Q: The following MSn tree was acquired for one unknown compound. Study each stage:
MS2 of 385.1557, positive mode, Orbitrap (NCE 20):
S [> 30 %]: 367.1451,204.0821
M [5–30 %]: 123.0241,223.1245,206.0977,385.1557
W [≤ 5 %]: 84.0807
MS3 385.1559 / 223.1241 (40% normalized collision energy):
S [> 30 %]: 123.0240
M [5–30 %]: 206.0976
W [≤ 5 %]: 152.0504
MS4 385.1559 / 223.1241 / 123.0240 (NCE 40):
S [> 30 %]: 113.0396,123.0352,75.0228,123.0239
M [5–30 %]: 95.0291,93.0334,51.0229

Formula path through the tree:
C21H22FN2O4+, minus C9H6O3 gives C12H16FN2O+, minus C5H12N2 gives C7H4FO+
ADDUCT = [M+H]+
FORMULA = C21H21FN2O4
SMILES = O=C(Cc1cccc(C(=O)O)c1)NC1CCN(C(=O)c2ccccc2F)CC1
